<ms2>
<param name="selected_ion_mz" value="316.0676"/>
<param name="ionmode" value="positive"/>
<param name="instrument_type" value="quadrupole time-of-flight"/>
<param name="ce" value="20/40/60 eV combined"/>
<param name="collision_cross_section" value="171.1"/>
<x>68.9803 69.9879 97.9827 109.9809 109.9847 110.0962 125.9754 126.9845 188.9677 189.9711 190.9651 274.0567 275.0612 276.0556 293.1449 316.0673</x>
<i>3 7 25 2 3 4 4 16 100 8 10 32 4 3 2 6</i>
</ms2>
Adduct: [M+H-H2O]+
Fragments: 274.0567 C11H16NO3S2+; 188.9677 C6H5O3S2+; 110.0962 C7H12N+
Formula: C13H19NO5S2
Groups: carboxylic acid, amide, thiophene
Name: 3-[1-(5-methanesulfonylthiophen-2-yl)-N-(2-methylpropyl)formamido]propanoic acid
Smiles: CC(C)CN(CCC(=O)O)C(=O)c1ccc(S(C)(=O)=O)s1
